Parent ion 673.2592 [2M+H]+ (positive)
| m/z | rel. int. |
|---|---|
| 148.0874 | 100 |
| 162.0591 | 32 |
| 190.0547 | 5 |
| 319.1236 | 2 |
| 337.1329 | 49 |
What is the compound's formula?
C15H20N4O3S
Structure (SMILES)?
Cc1n[nH]c2cc(NC(=O)C3CCCN(S(C)(=O)=O)C3)ccc12
What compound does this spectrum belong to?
1-methanesulfonyl-N-(3-methyl-1H-indazol-6-yl)piperidine-3-carboxamide
Instrument:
Bruker timsTOF Pro 2
Collision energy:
60 eV
CCS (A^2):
244.6
